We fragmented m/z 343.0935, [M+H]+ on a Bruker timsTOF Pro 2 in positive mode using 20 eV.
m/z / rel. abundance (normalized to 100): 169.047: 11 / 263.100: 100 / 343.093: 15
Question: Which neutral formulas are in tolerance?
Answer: C7H18ClF3N6O2S (+2.8 ppm), C15H16F2N2O3S (+3.7 ppm), C8H17ClFN8O2P (-6.6 ppm), C18H15FN2O2S (+7.0 ppm); 102 CHNOPSFCl formulas within 10 ppm
Question: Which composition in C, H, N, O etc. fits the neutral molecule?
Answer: C15H16F2N2O3S
Question: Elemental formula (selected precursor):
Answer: C15H17F2N2O3S+
Question: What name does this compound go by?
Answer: 5-[4-(1,1-difluoroethyl)phenyl]-3-(1-methanesulfonylcyclobutyl)-1,2,4-oxadiazole
Question: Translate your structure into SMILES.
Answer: CC(F)(F)c1ccc(-c2nc(C3(S(C)(=O)=O)CCC3)no2)cc1
